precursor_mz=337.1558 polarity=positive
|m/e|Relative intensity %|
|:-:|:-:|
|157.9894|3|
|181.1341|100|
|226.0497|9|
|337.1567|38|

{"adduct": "[M+Na]+", "formula": "C15H26N2O3S", "precursor_ion": "C15H26N2NaO3S+", "fragments": "181.1341 C10H17N2O+; 157.9894 C3H5NNaO3S+", "groups": "sulfone, urea, pyrrolidine", "smiles": "O=C(NCCS(=O)(=O)CC1CCC1)N1CC2CCCC2C1", "instrument": "Bruker timsTOF Pro 2", "collision_energy": "40 eV", "ccs": "184.0"}
